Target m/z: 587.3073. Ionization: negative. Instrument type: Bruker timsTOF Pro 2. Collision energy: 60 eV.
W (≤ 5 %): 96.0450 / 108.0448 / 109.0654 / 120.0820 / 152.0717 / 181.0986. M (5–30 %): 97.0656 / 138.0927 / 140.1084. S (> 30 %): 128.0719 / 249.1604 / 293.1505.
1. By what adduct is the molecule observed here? [2M-H]-
2. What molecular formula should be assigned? C15H22N2O4
3. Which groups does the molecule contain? carboxylic acid, amide
4. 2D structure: Cc1noc(C)c1CC(C)C(=O)NC1(C(=O)O)CCCC1
